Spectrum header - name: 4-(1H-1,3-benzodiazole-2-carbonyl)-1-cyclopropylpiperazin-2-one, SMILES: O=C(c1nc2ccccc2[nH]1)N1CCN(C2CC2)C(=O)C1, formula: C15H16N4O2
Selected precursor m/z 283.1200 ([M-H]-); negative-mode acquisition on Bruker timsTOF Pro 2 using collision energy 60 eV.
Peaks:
Masse 116.0382, Int. 34
Masse 116.0492, Int. 11
Masse 117.0460, Int. 100
Masse 130.0532, Int. 5
Masse 142.0405, Int. 5
CCS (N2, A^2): 171.4
